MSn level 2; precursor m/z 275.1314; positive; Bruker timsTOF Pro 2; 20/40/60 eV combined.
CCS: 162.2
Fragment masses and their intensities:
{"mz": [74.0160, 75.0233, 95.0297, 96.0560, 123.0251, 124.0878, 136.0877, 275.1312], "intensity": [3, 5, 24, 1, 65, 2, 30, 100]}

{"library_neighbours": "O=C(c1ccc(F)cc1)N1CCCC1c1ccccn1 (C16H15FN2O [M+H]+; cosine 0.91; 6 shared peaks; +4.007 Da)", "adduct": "[M+H]+", "neutral_mass": "274.1230", "formula": "C14H15FN4O", "precursor_ion": "C14H16FN4O+", "fragments": "123.0251 C7H4FO+, 95.0297 C6H4F+, 75.0233 C6H3+", "rdbe": "9", "smiles": "c1(CNC(=O)c2ccccc2F)nnc(C)n1C1CC1"}
